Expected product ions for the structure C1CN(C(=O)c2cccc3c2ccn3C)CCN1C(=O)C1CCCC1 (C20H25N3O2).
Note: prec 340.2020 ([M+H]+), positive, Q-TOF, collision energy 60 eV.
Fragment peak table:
77.039, 8; 103.055, 24; 128.050, 8; 130.066, 100; 158.061, 26
Ion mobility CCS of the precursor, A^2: 187.3
